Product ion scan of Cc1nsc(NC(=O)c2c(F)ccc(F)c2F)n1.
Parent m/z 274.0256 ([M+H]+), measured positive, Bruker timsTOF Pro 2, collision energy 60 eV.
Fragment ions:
strong (>30%): 81.0136 131.0109 [C6H2F3+] 159.0061 [C7H2F3O+]
medium (5-30%): 159.0175
weak (<5%): 119.0107
Collision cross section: 149.9
